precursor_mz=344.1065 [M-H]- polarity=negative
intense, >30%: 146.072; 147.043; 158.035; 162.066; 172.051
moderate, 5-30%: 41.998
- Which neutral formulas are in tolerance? C18H12FN7 (-0.1 ppm), C9H23N5O5S2 (-0.8 ppm), C17H19N3O3S (-2.7 ppm); 37 CHNOPSFCl formulas within 5 ppm
- Anyone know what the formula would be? C17H19N3O3S
- Identify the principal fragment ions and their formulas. 146.072 C8H8N3-; 41.998 CNO-
- Functional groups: amide; aniline nitrogen; sulfonamide; benzene ring
- 2D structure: CC(C(=O)Nc1ccc2c(c1)N(C)S(=O)(=O)N2C)c1ccccc1
- Instrument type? Orbitrap ID-X
- Energy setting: NCE 60
